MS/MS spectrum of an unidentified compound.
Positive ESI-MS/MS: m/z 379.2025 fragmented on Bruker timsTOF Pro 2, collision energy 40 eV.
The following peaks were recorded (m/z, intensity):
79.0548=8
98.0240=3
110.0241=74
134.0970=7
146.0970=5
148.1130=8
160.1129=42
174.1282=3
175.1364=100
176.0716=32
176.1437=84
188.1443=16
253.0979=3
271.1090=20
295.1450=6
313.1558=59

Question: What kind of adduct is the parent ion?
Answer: [M+H]+
Question: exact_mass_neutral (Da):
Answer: 378.1943
Question: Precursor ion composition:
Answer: C23H27N2O3+
Question: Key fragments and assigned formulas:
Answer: 313.1558 C18H21N2O3+; 176.1437 C12H18N+; 175.1364 C12H17N+; 160.1129 C11H14N+; 110.0241 C5H4NO2+
Question: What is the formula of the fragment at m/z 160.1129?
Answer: C11H14N+
Question: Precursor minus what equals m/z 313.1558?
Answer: C5H6
Question: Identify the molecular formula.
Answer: C23H26N2O3
Question: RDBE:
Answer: 12
Question: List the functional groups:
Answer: amide, imide, benzene ring
Question: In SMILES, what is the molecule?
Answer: CC(C)c1ccc2c(c1)CCCN2C(=O)CN1C(=O)C2C3C=CC(C3)C2C1=O
